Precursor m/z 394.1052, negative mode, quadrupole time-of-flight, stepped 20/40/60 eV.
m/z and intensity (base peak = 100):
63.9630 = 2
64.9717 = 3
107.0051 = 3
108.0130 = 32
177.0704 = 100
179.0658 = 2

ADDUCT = [M-H]-
FORMULA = C15H20F3N3O4S
FRAGMENTS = 177.0704 C6H13N2O2S-, 108.0130 C2H6NO2S-, 64.9717 HO2S-
RDBE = 6
SMILES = C1CC(S(=O)(=O)NCC)CN1C(=O)NCc1ccc(OC(F)(F)F)cc1
